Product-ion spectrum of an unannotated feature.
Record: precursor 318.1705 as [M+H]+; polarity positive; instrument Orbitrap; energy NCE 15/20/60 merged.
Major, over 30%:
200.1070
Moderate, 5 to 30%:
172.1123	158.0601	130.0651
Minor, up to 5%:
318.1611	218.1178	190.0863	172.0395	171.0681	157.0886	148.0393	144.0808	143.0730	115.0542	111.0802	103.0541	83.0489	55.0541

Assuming [M+H]+, subtracting the adduct gives 318.1705 - 1.0073 = 317.1632 Da for the neutral.
Considering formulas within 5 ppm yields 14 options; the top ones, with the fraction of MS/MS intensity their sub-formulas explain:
C10H25ClFN5O3 +0.7 ppm, 56%
C9H25FN5O4P +1.3 ppm, 74%
C18H23NO4 +1.6 ppm, 100%
C8H21F2N7O4 +2.9 ppm, 59%
C12H24N5O3P +4.9 ppm, 60%
The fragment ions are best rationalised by C18H23NO4 (delta +1.6 ppm, RDBE 8).
Peak-by-peak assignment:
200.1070 C13H14NO+, loss of C5H10O3
190.0863 C11H12NO2+, loss of C7H12O2
172.1123 C12H14N+, loss of C6H10O4
158.0601 C10H8NO+, loss of C8H16O3
144.0808 C10H10N+, loss of C8H14O4
130.0651 C9H8N+, loss of C9H16O4
State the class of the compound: Organoheterocyclic compounds > Indoles and derivatives
Identified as CCCN1C(=O)C(O)(C2COC(C)(C)CC2=O)c2ccccc21 (molecular formula C18H23NO4).
